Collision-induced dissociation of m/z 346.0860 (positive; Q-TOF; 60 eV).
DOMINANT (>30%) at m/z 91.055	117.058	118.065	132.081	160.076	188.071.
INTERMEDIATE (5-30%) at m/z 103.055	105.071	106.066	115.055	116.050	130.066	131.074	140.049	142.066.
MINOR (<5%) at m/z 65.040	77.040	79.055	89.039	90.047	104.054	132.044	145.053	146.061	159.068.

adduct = [M+H]+
formula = C16H15N3O4S
rdbe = 11
smiles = CN1C(=O)CCc2cc(C(=O)NCc3nc(C(=O)O)cs3)ccc21
